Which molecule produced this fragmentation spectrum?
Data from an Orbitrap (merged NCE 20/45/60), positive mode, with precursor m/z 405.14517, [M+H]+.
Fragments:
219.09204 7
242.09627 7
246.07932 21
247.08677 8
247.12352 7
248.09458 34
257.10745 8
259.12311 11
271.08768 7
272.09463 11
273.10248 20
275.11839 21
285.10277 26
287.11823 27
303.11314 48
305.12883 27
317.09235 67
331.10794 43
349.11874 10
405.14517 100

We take [M+H]+, so the intact neutral weighs 405.14517 - 1.0073 = 404.1379 Da.
Mass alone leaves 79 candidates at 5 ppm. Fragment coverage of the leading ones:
C16H20N8O3S 0.0 ppm, 98%
C16H25F4O5P +0.8 ppm, 100%
C23H20N2O5 +1.7 ppm, 100%
Tie-break: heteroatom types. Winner C23H20N2O5 (+1.7 ppm, RDBE 15); runner-up C16H25F4O5P needs more element kinds.
Top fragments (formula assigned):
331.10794 C20H15N2O3+, loss of C3H6O2
317.09235 C19H13N2O3+, loss of C4H8O2
305.12883 C19H17N2O2+, loss of C4H4O3
303.11314 C19H15N2O2+, loss of C4H6O3
248.09458 C16H12N2O+, loss of C7H9O4
Portions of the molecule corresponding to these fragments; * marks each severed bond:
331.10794 *C1(CC)C(=O)OCc2c1cc1n(c2=O)Cc2cc3ccccc3nc2-1
317.09235 *CC1(*)C(=O)OCc2c1cc1n(c2=O)Cc2cc3ccccc3nc2-1
248.09458 *Cc1c(*)cc2n(c1=O)Cc1cc3ccccc3nc1-2
It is Camptothecin-20-O-propionate, C23H20N2O5; SMILES string O=C1OCc2c(cc3n(c2=O)Cc2cc4ccccc4nc2-3)C1(CC)OC(=O)CC.
Which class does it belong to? Camptothecins
